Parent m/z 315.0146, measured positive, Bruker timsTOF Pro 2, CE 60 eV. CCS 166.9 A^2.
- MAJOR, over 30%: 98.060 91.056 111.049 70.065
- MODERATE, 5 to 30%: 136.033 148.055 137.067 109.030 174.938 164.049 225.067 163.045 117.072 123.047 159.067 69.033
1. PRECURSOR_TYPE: [M+H]+
2. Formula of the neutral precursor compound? C12H12BrFN2O2
3. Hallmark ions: 70.065 = pyrrolinium (proline/pyrrolidine immonium)
4. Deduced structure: C(=O)(Nc1ccc(F)c(Br)c1)C1CC(=O)N(C)C1
